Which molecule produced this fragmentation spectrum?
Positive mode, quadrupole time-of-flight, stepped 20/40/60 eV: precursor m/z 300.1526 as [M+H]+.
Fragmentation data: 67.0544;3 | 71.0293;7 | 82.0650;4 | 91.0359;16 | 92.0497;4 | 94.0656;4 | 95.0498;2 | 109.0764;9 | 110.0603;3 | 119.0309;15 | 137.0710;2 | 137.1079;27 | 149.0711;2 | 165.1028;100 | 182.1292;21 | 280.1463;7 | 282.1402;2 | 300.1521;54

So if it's [M+H]+, the molecule itself is 300.1526 - 1.0073 = 299.1453 Da.
Within 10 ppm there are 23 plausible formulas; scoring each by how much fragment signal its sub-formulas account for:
C7H19F2N9S +0.3 ppm, 97%
C9H17N9O3 -0.4 ppm, 94%
C14H19F2N3O2 +2.6 ppm, 100%
C7H16F3N9O +7.8 ppm, 97%
The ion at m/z 282.1402 discriminates the candidates: C14H19F2N3O2 gives C14H18F2N3O+, while C7H19F2N9S offers no subformula.
Of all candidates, C14H19F2N3O2 explains the product ions best (+2.6 ppm, RDBE 6).
Consistent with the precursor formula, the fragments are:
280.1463 C14H19FN3O2+, loss of hydrogen fluoride (FH)
182.1292 C9H16N3O+, loss of C5H4F2O
119.0309 C5H5F2O+, loss of C9H15N3O
109.0764 C6H9N2+, loss of C8H11F2NO2
91.0359 C4H5F2+, loss of C10H15N3O2
82.0650 C5H8N+, loss of C9H12F2N2O2
71.0293 C4H4F+, loss of C10H16FN3O2
Observed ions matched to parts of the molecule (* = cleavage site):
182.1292 *NCc1c(CC)c(CC)n[nH]c1=O
119.0309 *C(=O)C1CC1C(F)F
91.0359 *C1CC1C(F)F
The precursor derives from (1S,2S)-N-[(5,6-diethyl-3-oxo-2,3-dihydropyridazin-4-yl)methyl]-2-(difluoromethyl)cyclopropane-1-carboxamide (C14H19F2N3O2), SMILES C(C)c1n[nH]c(=O)c(CNC(=O)C2CC2C(F)F)c1CC.
